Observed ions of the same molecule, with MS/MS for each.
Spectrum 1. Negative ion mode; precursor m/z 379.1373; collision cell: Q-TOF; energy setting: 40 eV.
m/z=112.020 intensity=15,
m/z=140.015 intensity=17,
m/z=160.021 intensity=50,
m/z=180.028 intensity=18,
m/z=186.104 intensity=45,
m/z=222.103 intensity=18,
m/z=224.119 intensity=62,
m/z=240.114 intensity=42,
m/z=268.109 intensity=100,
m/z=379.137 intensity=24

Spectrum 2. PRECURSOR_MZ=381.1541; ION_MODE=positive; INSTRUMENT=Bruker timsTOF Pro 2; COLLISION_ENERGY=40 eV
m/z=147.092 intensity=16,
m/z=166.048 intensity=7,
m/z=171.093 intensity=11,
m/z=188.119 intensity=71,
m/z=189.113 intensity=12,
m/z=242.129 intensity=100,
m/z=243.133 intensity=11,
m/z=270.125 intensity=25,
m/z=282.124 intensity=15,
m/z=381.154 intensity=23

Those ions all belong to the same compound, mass 380.1446 from 379.1373 as [M-H]-; 380.1468 from 381.1541 as [M+H]+.
1. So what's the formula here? C18H19F3N4O2
2. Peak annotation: from the [M-H]- precursor, 268.109 C15H14N3O2-, 240.114 C14H14N3O-, 224.119 C14H14N3-, 186.104 C11H12N3-, 160.021 C6H4F2NO2-
3. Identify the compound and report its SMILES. Cc1ccc(-n2nc(C)cc2NC(=O)C2CC(=O)N(CC(F)(F)F)C2)cc1
